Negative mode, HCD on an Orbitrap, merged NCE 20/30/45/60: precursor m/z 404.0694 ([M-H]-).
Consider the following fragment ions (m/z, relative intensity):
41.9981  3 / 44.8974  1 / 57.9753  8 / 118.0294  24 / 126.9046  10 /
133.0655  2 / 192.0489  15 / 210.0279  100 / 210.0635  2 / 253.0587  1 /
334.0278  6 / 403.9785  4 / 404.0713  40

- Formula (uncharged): C19H14F3N3O2S
- Canonical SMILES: CC1(C)C(=O)N(c2ccc(C#N)c(C(F)(F)F)c2)C(=S)N1c1ccc(O)cc1
